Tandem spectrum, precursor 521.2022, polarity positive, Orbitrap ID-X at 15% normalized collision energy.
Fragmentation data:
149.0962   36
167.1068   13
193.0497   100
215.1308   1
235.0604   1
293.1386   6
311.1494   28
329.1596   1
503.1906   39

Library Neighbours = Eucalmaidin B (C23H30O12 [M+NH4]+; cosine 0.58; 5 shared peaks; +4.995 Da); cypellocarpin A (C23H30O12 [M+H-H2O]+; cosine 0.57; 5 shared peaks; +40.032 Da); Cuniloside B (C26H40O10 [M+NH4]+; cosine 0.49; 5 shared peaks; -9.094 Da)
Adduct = [M+H]+
Formula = C26H32O11
Fragments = 503.1906 C26H31O10+, 311.1494 C16H23O6+, 293.1386 C16H21O5+, 193.0497 C10H9O4+, 167.1068 C10H15O2+, 149.0962 C10H13O+
Neutral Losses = H2O (water) to 503.1906
Np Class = Polyketides > Chromanes
Smiles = Cc1cc(=O)c2c(O)cc(OC3OC(COC(=O)C4=CCC(C(C)(C)O)CC4)C(O)C(O)C3O)cc2o1
Name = cypellocarpin C
Reported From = Eucalyptus cypellocarpa, Eucalyptus camaldulensis, Eucalyptus globulus
